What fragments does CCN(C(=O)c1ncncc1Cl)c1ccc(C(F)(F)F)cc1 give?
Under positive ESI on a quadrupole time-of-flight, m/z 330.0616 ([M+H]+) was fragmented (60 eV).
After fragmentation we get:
(85.980) 100; (112.991) 29 C4H2ClN2+; (145.027) 3 C7H4F3+; (174.053) 8 C8H7F3N+; (198.053) 2 C10H7F3N+
Ion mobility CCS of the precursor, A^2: 167.5
